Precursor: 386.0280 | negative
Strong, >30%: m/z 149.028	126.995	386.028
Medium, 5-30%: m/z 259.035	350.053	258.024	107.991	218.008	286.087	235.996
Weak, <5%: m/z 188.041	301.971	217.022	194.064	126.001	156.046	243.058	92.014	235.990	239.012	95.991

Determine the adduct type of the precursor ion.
[M-H]-
Predicted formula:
C16H18ClNO4S2
Assign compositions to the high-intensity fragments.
350.053 C16H16NO4S2-, 149.028 C5H9O3S-, 126.995 C6H4ClO-, 107.991 C5H2NS-
Losses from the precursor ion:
ClH (hydrogen chloride) to 350.053
Report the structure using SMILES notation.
c1(OCc2nc(CS(=O)(=O)CC3CCOC3)cs2)ccc(Cl)cc1
Instrument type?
Bruker timsTOF Pro 2
Which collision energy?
stepped 20/40/60 eV
CCS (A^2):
190.2
